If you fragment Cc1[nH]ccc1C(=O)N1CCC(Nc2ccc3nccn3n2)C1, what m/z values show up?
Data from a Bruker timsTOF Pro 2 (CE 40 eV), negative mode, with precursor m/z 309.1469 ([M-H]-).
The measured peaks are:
high [over 30%]: [202.110 [C10H12N5-] 118.041 [C6H4N3-]]
mid [5 to 30%]: [133.051 [C6H5N4-] 200.094 [C10H10N5-] 159.067 [C8H7N4-]]
low [up to 5%]: [147.066 [C7H7N4-] 174.078 [C8H8N5-]]
CCS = 188.5
